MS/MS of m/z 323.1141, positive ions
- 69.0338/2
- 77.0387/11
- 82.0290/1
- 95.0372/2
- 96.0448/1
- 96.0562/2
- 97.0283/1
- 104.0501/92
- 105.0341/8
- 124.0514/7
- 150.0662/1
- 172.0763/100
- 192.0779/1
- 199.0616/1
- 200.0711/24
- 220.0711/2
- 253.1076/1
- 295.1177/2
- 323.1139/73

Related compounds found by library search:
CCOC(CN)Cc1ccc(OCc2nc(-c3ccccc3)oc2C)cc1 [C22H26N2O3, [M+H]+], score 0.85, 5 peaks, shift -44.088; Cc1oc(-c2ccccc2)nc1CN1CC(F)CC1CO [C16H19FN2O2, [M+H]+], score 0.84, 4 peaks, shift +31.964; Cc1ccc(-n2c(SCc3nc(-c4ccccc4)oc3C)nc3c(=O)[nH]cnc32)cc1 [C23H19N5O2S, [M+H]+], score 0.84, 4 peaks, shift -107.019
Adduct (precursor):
[M+H]+
Computed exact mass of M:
322.1066
Possible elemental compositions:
C17H14N4O3 (+0.7 ppm), C10H11FN10O2 (+5.5 ppm), C9H18F4N4O2S (-5.7 ppm), C8H17F3N4O6 (-9.9 ppm); 64 CHNOPSFCl formulas within 10 ppm
Best-fit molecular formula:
C17H14N4O3
Proposed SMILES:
c1(-c2ccccc2)nc(Cc2nc(Cc3ccon3)no2)c(C)o1
What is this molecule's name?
5-[(5-methyl-2-phenyl-1,3-oxazol-4-yl)methyl]-3-[(1,2-oxazol-3-yl)methyl]-1,2,4-oxadiazole
Instrument:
Bruker timsTOF Pro 2
Collision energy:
stepped 20/40/60 eV
CCS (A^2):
170.2
